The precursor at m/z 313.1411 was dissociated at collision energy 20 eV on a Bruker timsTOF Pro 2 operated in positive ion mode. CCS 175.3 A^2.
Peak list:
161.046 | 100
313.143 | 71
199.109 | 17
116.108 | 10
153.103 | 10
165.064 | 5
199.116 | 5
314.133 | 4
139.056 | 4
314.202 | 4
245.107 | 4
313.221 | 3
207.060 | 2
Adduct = [M+H]+
Formula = C15H16N6O2
Smiles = Cn1cc(C2OCCC2C(=O)Nc2ccc3nncn3c2)cn1
